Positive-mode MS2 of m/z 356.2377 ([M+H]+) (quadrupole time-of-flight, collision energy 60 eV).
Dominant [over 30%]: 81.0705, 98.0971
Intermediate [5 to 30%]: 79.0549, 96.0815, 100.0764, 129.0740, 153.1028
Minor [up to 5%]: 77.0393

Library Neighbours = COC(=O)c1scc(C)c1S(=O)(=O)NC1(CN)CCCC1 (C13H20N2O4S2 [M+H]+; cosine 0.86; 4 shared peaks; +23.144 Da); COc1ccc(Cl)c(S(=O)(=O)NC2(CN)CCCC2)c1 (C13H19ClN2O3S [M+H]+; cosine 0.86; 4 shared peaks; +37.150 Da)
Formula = C18H33N3O2S
Fragments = 98.0971 C6H12N+; 81.0705 C6H9+; 79.0549 C6H7+
Rdbe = 4
Smiles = CSCC1(CCNC(=O)N2CCCCC2CN2CCOCC2)CC1
